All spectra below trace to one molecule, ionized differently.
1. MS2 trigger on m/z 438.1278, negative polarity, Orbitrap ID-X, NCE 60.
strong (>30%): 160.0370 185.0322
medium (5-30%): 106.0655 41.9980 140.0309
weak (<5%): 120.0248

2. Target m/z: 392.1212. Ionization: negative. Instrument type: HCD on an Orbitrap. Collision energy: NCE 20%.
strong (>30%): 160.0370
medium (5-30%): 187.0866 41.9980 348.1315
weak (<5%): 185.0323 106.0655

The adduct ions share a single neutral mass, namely 393.1296 from 438.1278 as [M+HCOO]-; 393.1285 from 392.1212 as [M-H]-.
- What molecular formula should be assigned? C19H18F3N3O3
- Which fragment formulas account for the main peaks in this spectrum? from the [M-H]- precursor, 348.1315 C18H17F3N3O-, 187.0866 C11H11N2O-, 185.0323 C8H4F3N2-, 160.0370 C7H5F3N-, 41.9980 CNO-
- Structure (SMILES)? c1(C(F)(F)F)ccccc1NC(=O)NCC1CN(c2ccc(C)cc2)C(=O)O1
